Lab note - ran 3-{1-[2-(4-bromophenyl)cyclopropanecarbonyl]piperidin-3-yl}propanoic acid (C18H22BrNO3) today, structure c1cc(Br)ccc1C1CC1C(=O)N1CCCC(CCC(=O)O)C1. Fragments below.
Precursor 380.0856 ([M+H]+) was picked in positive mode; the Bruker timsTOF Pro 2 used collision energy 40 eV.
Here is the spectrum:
96.081   121 "C6H10N+"
115.054   24 "C9H7+"
116.063   65 "C9H8+"
140.107   209 "C8H14NO+"
144.057   1000 "C10H8O+"
158.118   75 "C8H16NO2+"
CCS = 180.8
